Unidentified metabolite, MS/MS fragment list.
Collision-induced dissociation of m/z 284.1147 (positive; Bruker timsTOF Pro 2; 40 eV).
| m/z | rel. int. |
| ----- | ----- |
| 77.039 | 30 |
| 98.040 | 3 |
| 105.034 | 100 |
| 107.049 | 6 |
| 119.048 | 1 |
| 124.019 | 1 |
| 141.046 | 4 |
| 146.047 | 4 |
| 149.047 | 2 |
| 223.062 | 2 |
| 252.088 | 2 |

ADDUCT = [M+H]+
FORMULA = C14H13N5O2
SMILES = COCc1ncc(-c2noc(-c3ccccc3)n2)c(N)n1
